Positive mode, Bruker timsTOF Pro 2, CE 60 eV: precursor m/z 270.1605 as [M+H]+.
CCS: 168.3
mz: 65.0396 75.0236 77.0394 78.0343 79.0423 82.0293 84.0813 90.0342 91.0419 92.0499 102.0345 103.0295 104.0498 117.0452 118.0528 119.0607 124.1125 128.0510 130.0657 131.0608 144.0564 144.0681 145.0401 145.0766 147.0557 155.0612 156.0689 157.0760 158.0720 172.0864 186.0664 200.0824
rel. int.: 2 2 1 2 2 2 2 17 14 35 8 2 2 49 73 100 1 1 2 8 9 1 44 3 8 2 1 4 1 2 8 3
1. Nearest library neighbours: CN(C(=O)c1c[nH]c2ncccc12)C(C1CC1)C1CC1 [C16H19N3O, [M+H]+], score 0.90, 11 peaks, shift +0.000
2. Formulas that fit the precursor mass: C8H21ClFN7 (+0.5 ppm), C16H19N3O (+1.5 ppm), C10H21F2N3O3 (-7.0 ppm), C11H25FNO3P (-8.9 ppm); 12 CHNOPSFCl formulas within 10 ppm
3. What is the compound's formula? C16H19N3O
4. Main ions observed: 145.0401 C8H5N2O+, 144.0564 C8H6N3+, 119.0607 C7H7N2+, 118.0528 C7H6N2+, 117.0452 C7H5N2+, 92.0499 C6H6N+, 91.0419 C6H5N+, 90.0342 C6H4N+
5. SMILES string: C=CCN(C(=O)c1c[nH]c2ncccc12)C1CCCC1
6. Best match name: N-cyclopentyl-N-(prop-2-en-1-yl)-1H-pyrrolo[2,3-b]pyridine-3-carboxamide
